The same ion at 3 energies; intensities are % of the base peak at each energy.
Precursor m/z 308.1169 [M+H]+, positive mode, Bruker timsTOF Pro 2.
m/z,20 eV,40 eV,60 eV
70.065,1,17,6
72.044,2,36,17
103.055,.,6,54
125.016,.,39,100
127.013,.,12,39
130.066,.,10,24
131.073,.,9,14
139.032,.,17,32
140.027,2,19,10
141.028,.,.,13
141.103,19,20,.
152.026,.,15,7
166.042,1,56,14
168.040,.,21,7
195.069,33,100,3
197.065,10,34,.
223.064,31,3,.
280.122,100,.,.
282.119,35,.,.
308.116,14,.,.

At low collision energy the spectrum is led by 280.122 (C14H19ClN3O+); at high energy, 125.016 (C7H6Cl+) takes over.
{"formula": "C15H18ClN3O2", "smiles": "C(C(=O)NCC=C)N1CCNC(=O)C1c1ccccc1Cl"}
